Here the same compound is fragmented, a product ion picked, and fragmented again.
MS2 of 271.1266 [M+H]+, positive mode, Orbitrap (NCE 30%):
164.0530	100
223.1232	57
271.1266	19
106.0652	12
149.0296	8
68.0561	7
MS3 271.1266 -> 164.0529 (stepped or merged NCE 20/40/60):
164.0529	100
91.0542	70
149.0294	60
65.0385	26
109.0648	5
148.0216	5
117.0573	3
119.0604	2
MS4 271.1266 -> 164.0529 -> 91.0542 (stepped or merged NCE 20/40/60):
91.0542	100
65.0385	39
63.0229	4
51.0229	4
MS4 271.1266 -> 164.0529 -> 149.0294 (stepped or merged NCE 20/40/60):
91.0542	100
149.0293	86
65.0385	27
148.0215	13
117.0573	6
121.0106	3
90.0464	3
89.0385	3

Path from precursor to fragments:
C16H19N2S+ -(C7H9N)-> C9H10NS+ -(C2H3NS)-> C7H7+
C16H19N2S+ -(C7H9N)-> C9H10NS+ -(CH3)-> C8H7NS+
{"formula": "C16H18N2S", "smiles": "CSC(=Nc1ccc(C)cc1)Nc1ccc(C)cc1"}
